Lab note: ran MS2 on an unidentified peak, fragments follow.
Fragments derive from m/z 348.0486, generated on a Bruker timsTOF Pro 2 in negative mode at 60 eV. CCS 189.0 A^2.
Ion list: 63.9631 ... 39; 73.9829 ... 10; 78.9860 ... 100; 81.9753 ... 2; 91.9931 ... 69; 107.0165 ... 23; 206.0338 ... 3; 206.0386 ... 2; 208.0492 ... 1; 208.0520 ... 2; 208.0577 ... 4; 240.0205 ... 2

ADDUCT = [M-H]-
FORMULA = C15H15N3O3S2
NAME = N-(4-{imidazo[2,1-b][1,3]thiazol-6-yl}phenyl)-2-methanesulfonylpropanamide
SMILES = CC(C(=O)Nc1ccc(-c2cn3ccsc3n2)cc1)S(C)(=O)=O
